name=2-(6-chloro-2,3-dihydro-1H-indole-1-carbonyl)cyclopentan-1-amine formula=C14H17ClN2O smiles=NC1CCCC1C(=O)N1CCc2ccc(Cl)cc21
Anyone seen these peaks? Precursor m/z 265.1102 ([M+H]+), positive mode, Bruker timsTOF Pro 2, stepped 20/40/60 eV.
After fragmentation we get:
ms2 = [
    (84.0820, 15, "C5H10N+"),
    (94.0661, 3, "C6H8N+"),
    (95.0503, 5, "C6H7O+"),
    (112.0768, 45, "C6H10NO+"),
    (117.0583, 3, "C8H7N+"),
    (118.0663, 6, "C8H8N+"),
    (119.0740, 17, "C8H9N+"),
    (145.0533, 2),
    (154.0427, 100, "C8H9ClN+"),
    (162.0114, 8, "C9H5ClN+"),
    (180.0217, 8, "C9H7ClNO+"),
    (248.0845, 23, "C14H15ClNO+"),
    (265.1113, 20, "C14H18ClN2O+")
]
